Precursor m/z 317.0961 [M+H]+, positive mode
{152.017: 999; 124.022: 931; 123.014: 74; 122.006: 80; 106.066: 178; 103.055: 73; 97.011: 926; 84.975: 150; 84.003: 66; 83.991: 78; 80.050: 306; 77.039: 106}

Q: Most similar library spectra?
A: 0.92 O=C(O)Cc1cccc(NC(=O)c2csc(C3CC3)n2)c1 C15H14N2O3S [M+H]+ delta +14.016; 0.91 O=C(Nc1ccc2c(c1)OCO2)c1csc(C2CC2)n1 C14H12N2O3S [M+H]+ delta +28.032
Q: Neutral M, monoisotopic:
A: 316.0882
Q: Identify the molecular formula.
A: C16H16N2O3S
Q: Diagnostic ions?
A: 77.039 = phenyl
Q: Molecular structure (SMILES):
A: O=C(O)CCc1ccc(NC(=O)c2csc(C3CC3)n2)cc1
Q: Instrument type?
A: Bruker timsTOF Pro 2
Q: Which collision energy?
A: 60 eV
Q: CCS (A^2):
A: 170.1
